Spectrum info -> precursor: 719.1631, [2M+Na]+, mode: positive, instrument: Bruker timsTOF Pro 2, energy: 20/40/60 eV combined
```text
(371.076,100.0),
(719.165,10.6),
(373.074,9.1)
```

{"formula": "C13H15F3N4O2S", "precursor_ion": "C26H30F6N8NaO4S2+"}
